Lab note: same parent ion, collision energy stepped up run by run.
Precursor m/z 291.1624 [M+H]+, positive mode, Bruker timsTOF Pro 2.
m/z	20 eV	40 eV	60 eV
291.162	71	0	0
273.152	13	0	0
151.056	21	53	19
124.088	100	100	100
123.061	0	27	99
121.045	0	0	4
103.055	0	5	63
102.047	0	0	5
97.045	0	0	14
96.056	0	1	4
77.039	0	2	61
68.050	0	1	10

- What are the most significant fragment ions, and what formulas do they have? 273.152 C15H18FN4+, 151.056 C9H8FO+, 123.061 C8H8F+
- Molecular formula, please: C15H19FN4O
- Resolved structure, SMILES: Cc1cc(C(=O)NCCc2nnc(C)n2C)cc(C)c1F
